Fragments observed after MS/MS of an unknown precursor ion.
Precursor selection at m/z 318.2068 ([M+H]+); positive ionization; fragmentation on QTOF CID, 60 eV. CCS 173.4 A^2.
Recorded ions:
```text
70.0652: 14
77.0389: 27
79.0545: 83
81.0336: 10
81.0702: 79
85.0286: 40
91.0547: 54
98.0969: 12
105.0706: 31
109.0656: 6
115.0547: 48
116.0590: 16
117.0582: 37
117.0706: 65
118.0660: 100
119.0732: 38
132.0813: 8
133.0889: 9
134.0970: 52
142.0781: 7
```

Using [M+H]+, the arithmetic 318.2068 - 1.0073 gives 317.1995 Da for M.
Elemental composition C19H27NO3 (+1.4 ppm, RDBE 7), picked from 13 formulas within 10 ppm.
Identify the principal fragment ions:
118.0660 C8H8N+, loss of C11H20O3
117.0706 C9H9+, loss of C10H19NO3
91.0547 C7H7+, loss of C12H21NO3; benzyl/tropylium
81.0702 C6H9+, loss of C13H19NO3
79.0545 C6H7+, loss of C13H21NO3
Fragment-to-structure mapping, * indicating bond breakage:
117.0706 *CC(*)c1ccccc1C
91.0547 *c1ccccc1C
79.0545 *c1ccccc1*
Identified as 1-[5-methyl-2-(2-methylphenyl)morpholin-4-yl]-3-(oxolan-2-yl)propan-1-one (C19H27NO3); SMILES: Cc1ccccc1C1CN(C(=O)CCC2CCCO2)C(C)CO1
